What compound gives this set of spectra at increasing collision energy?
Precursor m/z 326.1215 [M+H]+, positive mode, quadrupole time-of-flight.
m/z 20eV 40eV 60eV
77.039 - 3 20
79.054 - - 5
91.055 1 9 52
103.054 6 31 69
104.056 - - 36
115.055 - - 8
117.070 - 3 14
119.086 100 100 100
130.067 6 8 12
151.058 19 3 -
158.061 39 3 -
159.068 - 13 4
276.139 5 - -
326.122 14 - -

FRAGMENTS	159.068 C10H9NO+; 158.061 C10H8NO+; 151.058 C9H11S+; 130.067 C9H8N+; 119.086 C9H11+; 117.070 C9H9+; 103.054 C8H7+; 91.055 C7H7+
FORMULA	C19H19NO2S
SMILES	Cc1cc(C)cc(CS(=O)Cc2coc(-c3ccccc3)n2)c1
